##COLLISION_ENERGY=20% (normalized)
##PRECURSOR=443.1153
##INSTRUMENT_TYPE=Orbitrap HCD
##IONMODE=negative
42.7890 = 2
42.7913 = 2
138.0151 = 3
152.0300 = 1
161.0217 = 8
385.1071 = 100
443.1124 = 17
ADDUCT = [M-H]-
CANDIDATE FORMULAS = C12H26F2N2O11S (+0.1 ppm), C11H28Cl2F2N8S2 (+0.5 ppm), C17H27Cl2FN2O6 (-1.0 ppm), C21H23F3O5S (+1.7 ppm), C14H26ClF5N4S2 (+4.1 ppm); 149 CHNOPSFCl formulas within 5 ppm
FORMULA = C21H23F3O5S
FRAGMENTS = 161.0217 C7H4F3O-
GROUPS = carboxylic acid; thioether; benzene ring; trifluoromethyl
SMILES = CCOC(COc1ccc(C(F)(F)F)cc1)CSc1ccc(OCC(=O)O)c(C)c1
NAME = Seladelpar
